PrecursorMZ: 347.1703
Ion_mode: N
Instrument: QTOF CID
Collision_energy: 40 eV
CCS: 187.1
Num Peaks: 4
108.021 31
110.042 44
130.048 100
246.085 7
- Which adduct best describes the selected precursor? [M-H]-
- Computed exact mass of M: 348.1773
- Formula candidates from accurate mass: C15H23F3N4O2 (+0.8 ppm), C13H20N10O2 (+1.5 ppm), C18H25FN4S (-2.4 ppm), C13H28F3N2O3P (-4.0 ppm), C14H27F3O6 (+4.6 ppm); 42 CHNOPSFCl formulas within 10 ppm
- Which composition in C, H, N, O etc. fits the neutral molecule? C15H23F3N4O2
- Compound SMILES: FC(F)(F)C1(OC)CCN(C(=O)Nc2cnn(C(C)(C)C)c2)CC1
- Annotated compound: N-(1-tert-butyl-1H-pyrazol-4-yl)-4-methoxy-4-(trifluoromethyl)piperidine-1-carboxamide
